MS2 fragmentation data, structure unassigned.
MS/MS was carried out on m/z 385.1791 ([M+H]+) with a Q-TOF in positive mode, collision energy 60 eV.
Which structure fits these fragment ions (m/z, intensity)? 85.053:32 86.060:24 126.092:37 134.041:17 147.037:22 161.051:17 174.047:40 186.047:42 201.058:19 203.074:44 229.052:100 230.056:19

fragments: 229.052 C11H6FN4O+, 203.074 C10H8FN4+, 201.058 C10H6FN4+, 186.047 C10H5FN3+, 174.047 C9H5FN3+, 161.051 C9H6FN2+, 126.092 C7H12NO+, 86.060 C4H8NO+
formula: C19H21FN6O2
smiles: CN(C(=O)Nc1ccn(-c2cccc(F)c2C#N)n1)C1CCN2CCOC1C2
